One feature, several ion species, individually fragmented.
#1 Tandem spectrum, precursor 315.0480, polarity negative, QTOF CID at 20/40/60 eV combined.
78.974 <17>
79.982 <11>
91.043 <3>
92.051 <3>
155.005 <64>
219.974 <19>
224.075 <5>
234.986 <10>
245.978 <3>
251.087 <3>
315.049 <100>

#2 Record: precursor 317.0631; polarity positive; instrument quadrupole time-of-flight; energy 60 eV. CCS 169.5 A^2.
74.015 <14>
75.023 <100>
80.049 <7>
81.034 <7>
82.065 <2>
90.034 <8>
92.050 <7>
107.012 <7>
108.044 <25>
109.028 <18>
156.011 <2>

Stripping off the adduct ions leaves 316.0553 from 315.0480 as [M-H]-, 316.0558 from 317.0631 as [M+H]+.
{"formula": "C12H16N2O4S2", "fragments": "from the [M-H]- precursor, 234.986 C6H7N2O4S2-, 219.974 C6H6NO4S2-, 155.005 C6H5NO2S-, 79.982 H2NO2S-, 78.974 HNO2S-", "smiles": "CC1=CCN(S(=O)(=O)c2cccc(S(N)(=O)=O)c2)CC1"}
